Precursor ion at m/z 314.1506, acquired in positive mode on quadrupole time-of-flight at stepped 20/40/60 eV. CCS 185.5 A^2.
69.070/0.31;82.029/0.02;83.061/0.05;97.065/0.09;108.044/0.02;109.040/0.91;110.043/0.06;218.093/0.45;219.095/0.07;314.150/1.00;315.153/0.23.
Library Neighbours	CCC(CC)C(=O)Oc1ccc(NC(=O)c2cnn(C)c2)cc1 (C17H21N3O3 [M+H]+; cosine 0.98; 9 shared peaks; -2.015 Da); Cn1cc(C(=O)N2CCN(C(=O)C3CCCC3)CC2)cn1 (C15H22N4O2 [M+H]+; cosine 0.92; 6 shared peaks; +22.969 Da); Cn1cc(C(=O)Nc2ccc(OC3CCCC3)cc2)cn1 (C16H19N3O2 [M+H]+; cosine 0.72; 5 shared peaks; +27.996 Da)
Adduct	[M+H]+
Candidate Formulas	C17H19N3O3 (+2.2 ppm), C9H24ClN7OS (-5.9 ppm), C14H23N3O3S (-8.6 ppm); 35 CHNOPSFCl formulas within 10 ppm
Formula	C17H19N3O3
Fragments	218.093 C11H12N3O2+; 109.040 C5H5N2O+; 97.065 C6H9O+; 83.061 C4H7N2+; 69.070 C5H9+
Smiles	c1(C(=O)Nc2ccc(OC(=O)C3CCCC3)cc2)cnn(C)c1
